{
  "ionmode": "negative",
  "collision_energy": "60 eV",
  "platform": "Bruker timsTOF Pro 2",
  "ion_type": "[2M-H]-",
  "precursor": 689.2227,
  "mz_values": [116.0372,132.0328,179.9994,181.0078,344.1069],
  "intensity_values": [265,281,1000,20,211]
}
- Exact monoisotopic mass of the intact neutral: 345.1147
- Empirical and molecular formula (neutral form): C17H19N3O3S
- Propose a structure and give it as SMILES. CC(C)CN(c1cccc(O)c1)S(=O)(=O)c1c[nH]c2ncccc12
